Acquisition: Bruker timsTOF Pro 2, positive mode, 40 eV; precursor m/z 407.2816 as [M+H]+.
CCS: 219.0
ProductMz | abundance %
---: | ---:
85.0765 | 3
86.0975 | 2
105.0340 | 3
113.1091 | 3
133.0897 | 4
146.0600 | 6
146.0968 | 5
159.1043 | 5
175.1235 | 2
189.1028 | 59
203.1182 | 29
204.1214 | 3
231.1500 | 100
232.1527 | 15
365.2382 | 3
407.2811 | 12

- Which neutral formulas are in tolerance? C17H36ClFN8 (+1.9 ppm), C25H34N4O (+2.6 ppm), C21H39FO6 (+3.1 ppm), C17H38N6O3S (+4.2 ppm), C25H39FOS (+9.3 ppm); 33 CHNOPSFCl formulas within 10 ppm
- Which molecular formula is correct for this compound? C25H34N4O
- Any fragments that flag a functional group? 105.0340 = benzoyl
- Deduced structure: CC(C)N1CCN(c2ccc(C(=O)N3CCN(C)CC3c3ccccc3)cc2)CC1
- Name: 4-methyl-2-phenyl-1-{4-[4-(propan-2-yl)piperazin-1-yl]benzoyl}piperazine
